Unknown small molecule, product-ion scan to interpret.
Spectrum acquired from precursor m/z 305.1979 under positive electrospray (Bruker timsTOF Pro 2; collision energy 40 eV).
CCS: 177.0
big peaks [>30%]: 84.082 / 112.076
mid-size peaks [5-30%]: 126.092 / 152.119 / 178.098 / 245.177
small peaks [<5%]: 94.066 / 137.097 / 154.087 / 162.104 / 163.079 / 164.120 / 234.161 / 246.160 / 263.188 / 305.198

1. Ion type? [M+H]+
2. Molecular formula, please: C16H24N4O2
3. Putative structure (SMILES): CC(=O)N1CCCC(C(=O)Nc2cnc(C(C)(C)C)nc2)C1
